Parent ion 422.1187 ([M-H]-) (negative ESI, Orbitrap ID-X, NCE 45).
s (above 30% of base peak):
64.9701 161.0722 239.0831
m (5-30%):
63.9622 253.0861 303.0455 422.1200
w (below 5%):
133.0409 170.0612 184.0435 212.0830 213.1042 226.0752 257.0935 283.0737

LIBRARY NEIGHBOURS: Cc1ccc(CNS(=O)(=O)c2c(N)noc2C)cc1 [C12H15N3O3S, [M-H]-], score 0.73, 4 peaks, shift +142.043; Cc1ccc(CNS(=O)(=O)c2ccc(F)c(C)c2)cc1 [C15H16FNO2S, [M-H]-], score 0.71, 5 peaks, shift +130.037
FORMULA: C22H21N3O4S
SMILES: CCN1C(=O)c2cc(S(=O)(=O)NCc3cccc(C)c3)ccc2Oc2cccnc21
